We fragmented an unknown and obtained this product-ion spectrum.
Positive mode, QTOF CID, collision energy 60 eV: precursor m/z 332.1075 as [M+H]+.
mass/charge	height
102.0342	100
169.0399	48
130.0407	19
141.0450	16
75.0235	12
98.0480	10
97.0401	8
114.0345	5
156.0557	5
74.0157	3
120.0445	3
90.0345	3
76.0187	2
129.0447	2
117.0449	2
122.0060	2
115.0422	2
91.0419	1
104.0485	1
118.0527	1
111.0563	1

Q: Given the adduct [M+H]+, what is the neutral mass? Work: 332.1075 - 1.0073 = 331.1002 Da.
66 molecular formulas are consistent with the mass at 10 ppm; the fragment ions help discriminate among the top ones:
C16H15ClFN5 +0.7 ppm, 100%
C14H11F2N7O +2.7 ppm, 99%
C16H17N3O3S +3.5 ppm, 100%
C14H14FN7S -4.0 ppm, 100%
Equal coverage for C16H17N3O3S and C16H15ClFN5 in the MS/MS; the formula we report is C16H17N3O3S (+3.5 ppm, RDBE 10).
Main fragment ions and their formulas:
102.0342 C7H4N+, loss of C9H14N2O3S
98.0480 C4H6N2O+, loss of C12H12NO2S
97.0401 C4H5N2O+, loss of C12H13NO2S
75.0235 C6H3+, loss of C10H15N3O3S
74.0157 C6H2+, loss of C10H16N3O3S
Fragment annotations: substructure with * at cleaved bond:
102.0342 *c1cccc(C#N)c1
98.0480 *N(*)c1cc(C)on1
97.0401 *N(*)c1cc(C)on1
75.0235 *c1cccc(*)c1
Taken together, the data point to Cc1cc(N(CC2CCC2)S(=O)(=O)c2cccc(C#N)c2)no1 (C16H17N3O3S).
